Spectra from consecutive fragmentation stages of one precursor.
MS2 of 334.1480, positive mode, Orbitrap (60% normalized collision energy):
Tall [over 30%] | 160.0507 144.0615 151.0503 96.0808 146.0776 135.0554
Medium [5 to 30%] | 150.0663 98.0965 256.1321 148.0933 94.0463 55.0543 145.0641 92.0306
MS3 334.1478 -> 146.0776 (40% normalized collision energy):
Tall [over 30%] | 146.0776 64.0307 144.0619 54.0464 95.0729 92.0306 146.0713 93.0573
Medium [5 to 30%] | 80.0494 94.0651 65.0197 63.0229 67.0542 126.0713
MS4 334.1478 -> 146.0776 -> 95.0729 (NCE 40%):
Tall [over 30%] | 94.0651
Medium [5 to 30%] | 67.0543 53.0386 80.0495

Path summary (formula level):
C16H18F2N5O+ -(C9H8N4O)-> C7H10F2N+ -(CHF2)-> C6H9N+
adduct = [M+H]+
formula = C16H17F2N5O
smiles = C1CC(c2nc(-c3ccn4cncc4c3)no2)CCN1CC(F)F
